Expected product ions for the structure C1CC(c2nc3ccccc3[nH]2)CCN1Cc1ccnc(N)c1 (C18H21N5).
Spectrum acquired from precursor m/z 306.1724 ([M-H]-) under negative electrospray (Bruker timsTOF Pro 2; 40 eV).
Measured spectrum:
HIGH, >30%:
143.061; 159.092; 198.104; 306.174
MID, 5-30%:
130.054; 144.069; 156.067; 157.078; 169.074
LOW, <5%:
144.057; 170.072
Ion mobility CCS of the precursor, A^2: 179.9
